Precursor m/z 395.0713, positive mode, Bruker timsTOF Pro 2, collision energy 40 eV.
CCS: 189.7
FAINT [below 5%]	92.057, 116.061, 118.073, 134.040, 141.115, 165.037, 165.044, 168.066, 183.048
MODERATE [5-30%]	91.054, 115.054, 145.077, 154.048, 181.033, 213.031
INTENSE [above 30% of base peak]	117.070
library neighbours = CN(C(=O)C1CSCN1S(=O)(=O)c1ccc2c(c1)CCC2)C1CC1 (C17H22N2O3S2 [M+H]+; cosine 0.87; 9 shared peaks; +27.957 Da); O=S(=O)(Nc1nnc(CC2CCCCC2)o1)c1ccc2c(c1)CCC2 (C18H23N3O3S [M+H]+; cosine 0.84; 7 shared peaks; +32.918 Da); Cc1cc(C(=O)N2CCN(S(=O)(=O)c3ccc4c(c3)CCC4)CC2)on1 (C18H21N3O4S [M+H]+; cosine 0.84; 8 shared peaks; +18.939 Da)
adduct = [M+H]+
neutral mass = 394.0633
formula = C15H17F3N2O3S2
smiles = O=C(NCC(F)(F)F)C1CSCN1S(=O)(=O)c1ccc2c(c1)CCC2
name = 3-(2,3-dihydro-1H-indene-5-sulfonyl)-N-(2,2,2-trifluoroethyl)-1,3-thiazolidine-4-carboxamide
